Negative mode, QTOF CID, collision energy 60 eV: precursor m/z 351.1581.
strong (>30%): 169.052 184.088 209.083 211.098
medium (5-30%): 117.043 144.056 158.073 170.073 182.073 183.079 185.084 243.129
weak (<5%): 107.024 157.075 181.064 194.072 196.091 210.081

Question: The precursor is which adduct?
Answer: [M-H]-
Question: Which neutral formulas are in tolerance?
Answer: C18H20N6O2 (+1.7 ppm), C13H21ClN10 (+4.1 ppm), C11H25FN8S2 (+7.4 ppm); 59 CHNOPSFCl formulas within 10 ppm
Question: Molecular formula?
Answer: C18H20N6O2
Question: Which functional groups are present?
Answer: amide; methoxy; pyridine; pyrrolidine; imidazole; pyrazole
Question: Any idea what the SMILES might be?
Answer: COC1CC(c2nc(-c3cccnc3)c[nH]2)N(C(=O)Cc2ccn[nH]2)C1
